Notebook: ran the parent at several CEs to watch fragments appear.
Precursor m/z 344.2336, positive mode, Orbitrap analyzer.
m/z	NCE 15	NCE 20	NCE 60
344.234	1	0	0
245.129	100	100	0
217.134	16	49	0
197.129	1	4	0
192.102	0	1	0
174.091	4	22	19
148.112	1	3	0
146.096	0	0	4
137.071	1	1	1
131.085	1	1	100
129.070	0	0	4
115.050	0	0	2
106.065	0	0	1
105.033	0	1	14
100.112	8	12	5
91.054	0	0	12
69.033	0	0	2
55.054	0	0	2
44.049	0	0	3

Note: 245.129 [C14H17N2O2+] is the top peak at low CE, replaced by 131.085 [C10H11+] once the energy is high.
ADDUCT: [M+H]+
FRAGMENTS: 245.129 C14H17N2O2+, 217.134 C13H17N2O+, 174.091 C11H12NO+, 131.085 C10H11+, 100.112 C6H14N+, 91.054 C7H7+
FORMULA: C20H29N3O2
SMILES: C1(c2ccccc2)CCCN1C(=O)NC(C)C(=O)N1CCCCC1C
